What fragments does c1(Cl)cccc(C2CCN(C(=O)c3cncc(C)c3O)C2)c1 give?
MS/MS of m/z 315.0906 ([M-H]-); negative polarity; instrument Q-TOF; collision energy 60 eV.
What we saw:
BEGIN PEAKS
108.046|100
107.038|87
133.041|24
163.051|4
151.052|4
121.053|2
END PEAKS
CCS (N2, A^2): 177.3
